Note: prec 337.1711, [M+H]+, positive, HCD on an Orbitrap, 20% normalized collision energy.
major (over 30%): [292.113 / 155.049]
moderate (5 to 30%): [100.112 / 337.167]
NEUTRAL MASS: 336.1638
FORMULA: C21H21FN2O
FRAGMENTS: 292.113 C19H15FNO+; 155.049 C11H7O+
NEUTRAL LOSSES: C2H7N (dimethylamine or ethylamine) to 292.113
SMILES: CN(C)C(CNC(=O)c1ccc2ccccc2c1)c1ccc(F)cc1
